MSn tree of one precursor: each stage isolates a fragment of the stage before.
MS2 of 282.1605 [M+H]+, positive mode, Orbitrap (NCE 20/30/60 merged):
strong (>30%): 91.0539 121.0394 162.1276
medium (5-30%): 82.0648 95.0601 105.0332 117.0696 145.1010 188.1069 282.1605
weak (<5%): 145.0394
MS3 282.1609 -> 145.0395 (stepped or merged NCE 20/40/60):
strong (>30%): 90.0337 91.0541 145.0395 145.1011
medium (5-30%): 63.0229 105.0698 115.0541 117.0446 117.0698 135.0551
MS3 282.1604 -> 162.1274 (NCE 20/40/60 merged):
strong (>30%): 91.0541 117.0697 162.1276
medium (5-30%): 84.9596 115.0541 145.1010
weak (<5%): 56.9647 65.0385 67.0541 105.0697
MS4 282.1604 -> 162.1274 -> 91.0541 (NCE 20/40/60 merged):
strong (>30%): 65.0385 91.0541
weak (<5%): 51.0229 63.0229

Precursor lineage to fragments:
C17H20N3O+ -(C9H15N)-> C8H5N2O+
C17H20N3O+ -(C6H4N2O)-> C11H16N+ -(C4H9N)-> C7H7+
formula: C17H19N3O
smiles: O=C(Nc1ccncc1)N1CCCCC1c1ccccc1
